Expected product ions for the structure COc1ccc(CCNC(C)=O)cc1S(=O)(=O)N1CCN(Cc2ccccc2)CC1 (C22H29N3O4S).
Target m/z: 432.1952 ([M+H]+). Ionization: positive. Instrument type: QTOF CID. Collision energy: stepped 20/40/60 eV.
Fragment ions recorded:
big peaks (> 30 %): [91.0549 [C7H7+], 134.0973 [C9H12N+], 432.1962 [C22H30N3O4S+]]
mid-size peaks (5–30 %): [84.0686 [C4H8N2+], 175.1236 [C11H15N2+]]
small peaks (≤ 5 %): [83.0607 [C4H7N2+], 104.0628 [C8H8+], 120.0816 [C8H10N+], 132.0811 [C9H10N+], 180.0480 [C9H10NOS+], 276.1716]
